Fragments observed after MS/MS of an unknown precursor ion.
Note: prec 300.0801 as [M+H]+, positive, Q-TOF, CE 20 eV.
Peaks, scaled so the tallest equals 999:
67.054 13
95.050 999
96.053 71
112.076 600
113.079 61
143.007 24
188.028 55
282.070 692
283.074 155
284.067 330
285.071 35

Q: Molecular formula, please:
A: C14H15ClFNO3
Q: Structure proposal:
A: O=C(Cc1ccc(F)cc1Cl)NC1CCCC1C(=O)O
